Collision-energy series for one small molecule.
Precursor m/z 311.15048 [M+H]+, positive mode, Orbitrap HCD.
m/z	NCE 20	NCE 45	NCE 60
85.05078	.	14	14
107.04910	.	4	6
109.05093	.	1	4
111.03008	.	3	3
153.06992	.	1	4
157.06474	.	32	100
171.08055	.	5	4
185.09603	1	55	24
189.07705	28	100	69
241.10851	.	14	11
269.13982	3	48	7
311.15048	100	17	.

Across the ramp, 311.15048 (C17H19N4O2+) is the base peak at the low end and 157.06474 (C11H9O+) at the high end.
fragments	269.13982 C15H17N4O+, 241.10851 C13H13N4O+, 189.07705 C9H9N4O+, 185.09603 C13H13O+, 157.06474 C11H9O+, 85.05078 C2H5N4+
formula	C17H18N4O2
smiles	CCOc1ccc(C2C3=C(CCCC3=O)Nc3ncnn32)cc1
